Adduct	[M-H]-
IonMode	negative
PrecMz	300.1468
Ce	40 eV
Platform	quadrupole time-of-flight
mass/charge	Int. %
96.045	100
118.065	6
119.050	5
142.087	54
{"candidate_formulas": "C15H19N5O2 (+0.7 ppm), C15H27NOS2 (+2.2 ppm), C9H24ClN5O4 (+8.0 ppm); 23 CHNOPSFCl formulas within 10 ppm", "formula": "C15H19N5O2", "fragments": "142.087 C7H12NO2-; 119.050 C8H7O-; 118.065 C8H8N-; 96.045 C5H6NO-", "rdbe": "9", "smiles": "CCOC1CC(C(=O)NCc2ccc(-c3nnn[nH]3)cc2)C1", "name": "3-ethoxy-N-{[4-(1H-1,2,3,4-tetrazol-5-yl)phenyl]methyl}cyclobutane-1-carboxamide"}
